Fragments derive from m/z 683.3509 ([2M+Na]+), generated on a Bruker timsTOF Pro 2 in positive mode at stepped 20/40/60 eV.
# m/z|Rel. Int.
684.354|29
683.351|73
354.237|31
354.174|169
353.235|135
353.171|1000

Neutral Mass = 330.1804
Formula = C16H22N6O2
